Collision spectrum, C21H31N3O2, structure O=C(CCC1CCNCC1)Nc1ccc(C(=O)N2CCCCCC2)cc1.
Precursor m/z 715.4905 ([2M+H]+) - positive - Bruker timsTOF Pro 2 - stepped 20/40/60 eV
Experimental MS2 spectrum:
strong (>30%): 358.2496 [C21H32N3O2+]
medium (5-30%): 120.0443 [C7H6NO+]
weak (<5%): 140.1073 [C8H14NO+] 259.1436 [C15H19N2O2+]
